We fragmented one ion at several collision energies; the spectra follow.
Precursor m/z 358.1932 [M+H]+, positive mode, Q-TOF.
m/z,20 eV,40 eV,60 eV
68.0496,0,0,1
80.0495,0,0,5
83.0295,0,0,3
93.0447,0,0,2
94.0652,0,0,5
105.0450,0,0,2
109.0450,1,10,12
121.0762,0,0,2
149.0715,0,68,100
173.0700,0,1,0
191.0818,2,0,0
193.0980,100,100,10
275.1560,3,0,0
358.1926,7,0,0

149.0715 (C8H9N2O+) becomes the base peak at high energy, while 193.0980 (C10H13N2O2+) holds that role at low energy.
Annotate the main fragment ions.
193.0980 C10H13N2O2+, 149.0715 C8H9N2O+, 109.0450 C7H6F+
Chemical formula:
C20H24FN3O2
Structure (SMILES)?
CC1Cc2c(C(=O)N(Cc3cccc(F)c3)C3CC3)nn(C)c2C(C)O1
